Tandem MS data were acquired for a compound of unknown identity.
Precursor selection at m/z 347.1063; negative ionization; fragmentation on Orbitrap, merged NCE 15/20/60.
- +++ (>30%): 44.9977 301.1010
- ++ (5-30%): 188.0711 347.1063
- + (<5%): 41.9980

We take [M+HCOO]-, so the intact neutral weighs 347.1063 - 44.9982 = 302.1081 Da.
My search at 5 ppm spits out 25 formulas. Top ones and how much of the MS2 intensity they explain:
C11H19ClN6S +0.2 ppm, 100%
C8H22N4O4S2 -0.5 ppm, 100%
C16H18N2O2S -2.7 ppm, 100%
C14H12F2N6 -3.5 ppm, 100%
C9H18N8S2 -4.9 ppm, 100%
Peak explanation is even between C16H18N2O2S and C14H12F2N6. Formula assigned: C16H18N2O2S (-2.7 ppm, RDBE 9).
Explained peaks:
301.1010 C16H17N2O2S-, loss of formic acid from the adduct (CH2O2)
188.0711 C11H10NO2-, loss of C6H9NO2S
41.9980 CNO-, loss of C16H19NO3S; cyanate
Fragment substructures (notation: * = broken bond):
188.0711 *C(=O)NCC1(O)CCc2ccccc21
Candidate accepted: O=C(NCc1cccs1)NCC1(O)CCc2ccccc21, C16H18N2O2S.
